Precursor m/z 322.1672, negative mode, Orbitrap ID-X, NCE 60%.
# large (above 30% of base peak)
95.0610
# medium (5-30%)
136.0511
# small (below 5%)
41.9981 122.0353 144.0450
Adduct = [M-H]-
Formula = C18H21N5O
Smiles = Cc1cc(C)n(Cc2cccc(C(=O)Nc3c(C)n[nH]c3C)c2)n1
